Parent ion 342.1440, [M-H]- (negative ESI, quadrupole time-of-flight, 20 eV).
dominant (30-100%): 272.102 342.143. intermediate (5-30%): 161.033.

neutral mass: 343.1508
candidate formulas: C16H20F3N3O2 (+1.5 ppm), C13H21F4N3O3 (-1.8 ppm), C13H22ClN7O2 (-3.1 ppm), C15H22FN3O5 (-9.0 ppm), C12H25NO10 (+10.0 ppm); 52 CHNOPSFCl formulas within 10 ppm
formula: C16H20F3N3O2
fragments: 272.102 C12H13F3N3O-, 161.033 C6H4F3N2-
smiles: CCCC(=O)N1CCCCC1C(=O)Nc1cc(C(F)(F)F)ccn1
